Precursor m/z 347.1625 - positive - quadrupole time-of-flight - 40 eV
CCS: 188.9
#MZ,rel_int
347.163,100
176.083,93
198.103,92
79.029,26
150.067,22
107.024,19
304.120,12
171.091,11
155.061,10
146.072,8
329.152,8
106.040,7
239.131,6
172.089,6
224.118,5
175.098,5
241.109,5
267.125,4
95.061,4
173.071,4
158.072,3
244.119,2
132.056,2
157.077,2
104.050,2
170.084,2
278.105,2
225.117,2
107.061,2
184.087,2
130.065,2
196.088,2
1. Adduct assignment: [M+H]+
2. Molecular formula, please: C19H18N6O
3. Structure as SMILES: O=C(c1cnccn1)N1CCN(c2ccnc(-c3ccccc3)n2)CC1
4. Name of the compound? 2-phenyl-4-[4-(pyrazine-2-carbonyl)piperazin-1-yl]pyrimidine
